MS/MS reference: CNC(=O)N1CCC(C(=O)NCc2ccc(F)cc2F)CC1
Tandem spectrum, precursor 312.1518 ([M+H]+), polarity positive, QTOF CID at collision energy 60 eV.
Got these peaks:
strong (>30%): 127.036 [C7H5F2+]
medium (5-30%): 101.020 84.081 [C5H10N+]
weak (<5%): 112.076 [C6H10NO+] 107.029 [C7H4F+] 94.066 [C6H8N+] 77.038 [C6H5+]
Collision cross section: 168.7
